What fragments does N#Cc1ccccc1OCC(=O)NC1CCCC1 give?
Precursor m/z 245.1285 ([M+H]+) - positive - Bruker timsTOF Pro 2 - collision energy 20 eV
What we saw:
69.070 (2), 120.045 (46), 132.045 (39), 149.071 (4), 159.055 (3), 177.066 (100), 245.129 (7)
